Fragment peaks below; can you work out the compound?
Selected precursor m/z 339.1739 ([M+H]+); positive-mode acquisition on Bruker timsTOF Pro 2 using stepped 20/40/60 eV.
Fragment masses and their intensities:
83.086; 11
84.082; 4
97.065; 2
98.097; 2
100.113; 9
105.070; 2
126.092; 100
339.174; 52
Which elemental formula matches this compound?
C17H26N2O3S
Candidate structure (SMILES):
CC1CCN(C(=O)NCCS(=O)(=O)CCc2ccccc2)CC1
